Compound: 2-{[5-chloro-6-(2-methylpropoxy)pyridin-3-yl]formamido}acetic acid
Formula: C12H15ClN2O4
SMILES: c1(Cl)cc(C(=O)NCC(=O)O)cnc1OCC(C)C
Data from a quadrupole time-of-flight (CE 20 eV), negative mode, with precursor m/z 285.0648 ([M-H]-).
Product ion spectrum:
++ 5–30 % | 127.9908 [C5H3ClNO-] 148.0284 [C7H4N2O2-] 149.0358 [C7H5N2O2-] 167.0014 [C7H4ClN2O-]
+++ > 30 % | 162.0436 [C8H6N2O2-] 184.0536 [C9H11ClNO-] 241.0750 [C11H14ClN2O2-] 285.0647 [C12H14ClN2O4-]
CCS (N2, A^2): 176.1
